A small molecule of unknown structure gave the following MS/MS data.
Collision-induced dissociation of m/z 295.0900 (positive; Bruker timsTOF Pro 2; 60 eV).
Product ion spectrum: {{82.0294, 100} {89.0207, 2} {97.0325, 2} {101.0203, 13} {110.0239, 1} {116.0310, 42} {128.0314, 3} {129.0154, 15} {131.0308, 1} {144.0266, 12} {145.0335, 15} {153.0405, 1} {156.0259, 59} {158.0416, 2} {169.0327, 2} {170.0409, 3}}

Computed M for [M+H]+: 295.0900 - 1.0073 = 294.0827
Accurate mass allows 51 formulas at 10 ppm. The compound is C14H12F2N2O3 (+3.8 ppm, 9 rings plus double bonds).
So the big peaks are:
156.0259 C7H4F2NO+, loss of C7H9NO2
145.0335 C6H5F2NO+, loss of C8H8NO2
129.0154 C6H3F2O+, loss of C8H10N2O2
116.0310 C5H4F2N+, loss of C9H9NO3
101.0203 C5H3F2+, loss of C9H10N2O3
Fragmentation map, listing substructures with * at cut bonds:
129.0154 *Oc1cc(F)c(F)cc1*
Result: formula C14H12F2N2O3, SMILES CC1CN(C(=O)Cc2ccon2)c2cc(F)c(F)cc2O1
